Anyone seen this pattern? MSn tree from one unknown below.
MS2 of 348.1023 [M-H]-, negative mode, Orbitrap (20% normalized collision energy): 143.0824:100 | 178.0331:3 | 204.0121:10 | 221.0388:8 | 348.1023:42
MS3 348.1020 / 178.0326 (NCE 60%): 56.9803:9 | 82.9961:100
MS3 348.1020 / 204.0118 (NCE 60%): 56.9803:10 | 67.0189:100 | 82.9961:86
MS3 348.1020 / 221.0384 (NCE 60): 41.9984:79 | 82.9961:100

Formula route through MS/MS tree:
C16H18N3O4S-, minus C7H10N2O3 gives C9H8NOS-
C16H18N3O4S-, minus C6H12N2O2 gives C10H6NO2S-
C16H18N3O4S-, minus C6H9NO2 gives C10H9N2O2S-
FORMULA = C16H19N3O4S
SMILES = Cc1oc(-c2cccs2)nc1CC(=O)N1CCC(O)(C(N)=O)CC1
